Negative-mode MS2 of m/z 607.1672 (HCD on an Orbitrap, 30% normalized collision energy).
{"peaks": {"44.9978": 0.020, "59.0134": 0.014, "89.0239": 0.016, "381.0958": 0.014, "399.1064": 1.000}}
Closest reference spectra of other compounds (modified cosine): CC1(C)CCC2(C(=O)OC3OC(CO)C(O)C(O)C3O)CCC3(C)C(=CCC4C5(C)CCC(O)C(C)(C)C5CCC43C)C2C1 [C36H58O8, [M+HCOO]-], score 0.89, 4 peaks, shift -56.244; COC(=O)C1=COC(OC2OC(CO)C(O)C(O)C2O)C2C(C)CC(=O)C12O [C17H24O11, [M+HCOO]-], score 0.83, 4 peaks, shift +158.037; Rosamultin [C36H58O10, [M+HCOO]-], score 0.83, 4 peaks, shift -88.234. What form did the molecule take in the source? [M+HCOO]-. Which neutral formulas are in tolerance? C27H30O13 (+0.6 ppm), C20H39Cl2F3N2O4S2 (+1.7 ppm), C32H26N4O4S (+2.7 ppm), C27H24ClF5N6 (+3.4 ppm); 345 CHNOPSFCl formulas within 5 ppm. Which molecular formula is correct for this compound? C27H30O13. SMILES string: COc1cc(C2c3cc4c(c(OC5OC(CO)C(O)C(O)C5O)c3CC3COC(=O)C32)OCO4)cc(OC)c1O. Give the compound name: alpha-peltatin-beta-D-glucoside.
